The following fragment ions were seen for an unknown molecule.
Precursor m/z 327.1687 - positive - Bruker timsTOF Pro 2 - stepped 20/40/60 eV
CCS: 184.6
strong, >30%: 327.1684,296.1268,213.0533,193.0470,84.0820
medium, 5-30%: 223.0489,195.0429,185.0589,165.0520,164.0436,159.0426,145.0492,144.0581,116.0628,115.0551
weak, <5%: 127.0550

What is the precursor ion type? [M+H]+
MolecularFormula: C17H21F3N2O
Connectivity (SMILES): CNC1CCCN(C(=O)C2CC2c2cccc(C(F)(F)F)c2)C1
